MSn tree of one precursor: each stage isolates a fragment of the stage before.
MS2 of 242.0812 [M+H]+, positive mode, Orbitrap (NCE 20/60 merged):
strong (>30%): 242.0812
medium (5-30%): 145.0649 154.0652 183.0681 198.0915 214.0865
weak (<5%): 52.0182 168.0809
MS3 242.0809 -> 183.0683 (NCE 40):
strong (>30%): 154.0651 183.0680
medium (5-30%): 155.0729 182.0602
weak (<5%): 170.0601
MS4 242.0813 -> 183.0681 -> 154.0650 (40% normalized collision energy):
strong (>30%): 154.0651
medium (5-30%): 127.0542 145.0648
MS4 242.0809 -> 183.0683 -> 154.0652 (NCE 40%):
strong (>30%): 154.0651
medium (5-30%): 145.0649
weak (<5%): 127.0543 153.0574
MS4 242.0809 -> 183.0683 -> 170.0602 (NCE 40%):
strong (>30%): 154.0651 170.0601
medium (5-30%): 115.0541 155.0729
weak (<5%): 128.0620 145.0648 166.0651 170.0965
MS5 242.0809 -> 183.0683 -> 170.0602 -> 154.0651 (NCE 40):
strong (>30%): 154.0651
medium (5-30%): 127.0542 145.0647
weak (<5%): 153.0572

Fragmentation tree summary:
C14H12NO3+ -(C2H3O2)-> C12H9NO+ -(CHO)-> C11H8N+
C14H12NO3+ -(C2H3O2)-> C12H9NO+ -(CHO)-> C11H8N+
C14H12NO3+ -(C2H3O2)-> C12H9NO+ -(CH)-> C11H8NO+ -(O)-> C11H8N+
{"formula": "C14H11NO3", "smiles": "O=C(O)c1cncc(-c2ccc3c(c2)CCO3)c1"}
